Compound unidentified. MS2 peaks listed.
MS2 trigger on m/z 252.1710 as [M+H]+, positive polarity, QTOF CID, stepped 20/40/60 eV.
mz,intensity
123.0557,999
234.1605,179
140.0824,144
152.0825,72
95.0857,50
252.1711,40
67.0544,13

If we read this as [M+H]+, the neutral should be 252.1710 - 1.0073 = 251.1637 Da.
Mass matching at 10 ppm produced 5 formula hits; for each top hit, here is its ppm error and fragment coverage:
C13H21N3O2 +1.4 ppm, 100%
C8H22ClN7 +4.8 ppm, 73%
C11H26NO3P -5.2 ppm, 96%
C12H26ClNO2 -5.9 ppm, 86%
Most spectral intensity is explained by C13H21N3O2; it sits at +1.4 ppm with RDBE 5.
Explained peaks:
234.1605 C13H20N3O+, loss of water (H2O)
152.0825 C7H10N3O+, loss of C6H12O
140.0824 C6H10N3O+, loss of C7H12O
123.0557 C6H7N2O+, loss of C7H15NO
95.0857 C7H11+, loss of C6H11N3O2
Cleaved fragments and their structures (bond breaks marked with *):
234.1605 *C1CCCCC1CNC(=O)c1cc(C)n(C)n1
152.0825 *CNC(=O)c1cc(C)n(C)n1
140.0824 *NC(=O)c1cc(C)n(C)n1
123.0557 *C(=O)c1cc(C)n(C)n1
Everything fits Cc1cc(C(=O)NCC2CCCCC2O)nn1C, a C13H21N3O2 molecule.
